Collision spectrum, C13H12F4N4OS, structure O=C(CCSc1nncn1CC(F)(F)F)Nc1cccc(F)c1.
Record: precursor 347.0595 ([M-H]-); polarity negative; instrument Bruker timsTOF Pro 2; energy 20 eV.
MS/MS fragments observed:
msms <- data.frame(mz_values = c(141.988, 161.995, 182.001, 347.060),
  intensity_values = c(50, 120, 999, 41),
  label = c("C4HFN3S-", "C4H2F2N3S-", "C4H3F3N3S-", "C13H11F4N4OS-"))
